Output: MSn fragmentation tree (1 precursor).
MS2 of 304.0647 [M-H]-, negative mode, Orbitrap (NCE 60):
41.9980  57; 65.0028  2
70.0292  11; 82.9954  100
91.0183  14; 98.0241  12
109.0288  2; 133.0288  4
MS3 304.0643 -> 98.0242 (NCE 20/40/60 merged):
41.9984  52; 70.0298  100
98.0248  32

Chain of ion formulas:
C15H14NO4S- -(C11H10O2S)-> C4H4NO2-
formula: C15H15NO4S
smiles: CC(O)(CNC(=O)c1cccs1)c1ccc2c(c1)OCO2
